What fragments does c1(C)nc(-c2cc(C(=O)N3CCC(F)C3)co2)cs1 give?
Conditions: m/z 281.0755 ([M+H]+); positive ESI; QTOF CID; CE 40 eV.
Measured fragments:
m/z: 281.0764 | height: 6; m/z: 192.0126 | height: 94; m/z: 166.0328 | height: 7; m/z: 164.0173 | height: 98; m/z: 150.9854 | height: 10; m/z: 138.0385 | height: 4; m/z: 136.0224 | height: 100; m/z: 126.0012 | height: 3; m/z: 122.9903 | height: 13; m/z: 116.0510 | height: 70; m/z: 102.0717 | height: 10; m/z: 97.0111 | height: 3; m/z: 96.0450 | height: 30; m/z: 94.9957 | height: 29; m/z: 78.0345 | height: 14; m/z: 73.0453 | height: 10
